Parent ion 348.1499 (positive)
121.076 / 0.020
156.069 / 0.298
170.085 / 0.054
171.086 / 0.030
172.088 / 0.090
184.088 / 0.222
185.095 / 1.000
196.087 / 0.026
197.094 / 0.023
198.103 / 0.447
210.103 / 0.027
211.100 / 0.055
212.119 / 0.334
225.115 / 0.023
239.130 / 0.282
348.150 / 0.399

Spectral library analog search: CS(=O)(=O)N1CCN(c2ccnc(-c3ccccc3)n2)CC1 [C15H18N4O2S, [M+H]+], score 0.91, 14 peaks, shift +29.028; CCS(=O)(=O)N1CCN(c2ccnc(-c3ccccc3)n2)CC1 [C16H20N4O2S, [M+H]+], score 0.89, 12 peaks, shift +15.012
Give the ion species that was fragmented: [M+H]+
Which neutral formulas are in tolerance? C13H28ClFNO4P (-0.7 ppm), C16H21N5O2S (+3.0 ppm), C15H23ClF5N (-3.7 ppm), C16H18FN5O3 (+9.4 ppm); 64 CHNOPSFCl formulas within 10 ppm
Empirical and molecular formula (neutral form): C16H21N5O2S
Q: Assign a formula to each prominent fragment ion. 239.130 C14H15N4+, 212.119 C13H14N3+, 198.103 C12H12N3+, 184.088 C11H10N3+, 156.069 C10H8N2+
Neutral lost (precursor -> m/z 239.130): C2H7NO2S
Enter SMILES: CN(C)S(=O)(=O)N1CCN(c2ccnc(-c3ccccc3)n2)CC1
Instrument: Bruker timsTOF Pro 2
CE: 40 eV
Collision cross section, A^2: 181.1
